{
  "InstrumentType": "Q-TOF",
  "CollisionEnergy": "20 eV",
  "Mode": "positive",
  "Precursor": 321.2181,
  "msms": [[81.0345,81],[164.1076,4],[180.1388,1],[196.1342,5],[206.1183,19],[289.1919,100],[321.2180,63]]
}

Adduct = [M+H]+
Formula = C18H28N2O3
Groups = methoxy, urea, furan
Smiles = COC1(CNC(=O)N(Cc2ccoc2)C2CCCCC2)CCC1
Name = 1-cyclohexyl-1-[(furan-3-yl)methyl]-3-[(1-methoxycyclobutyl)methyl]urea
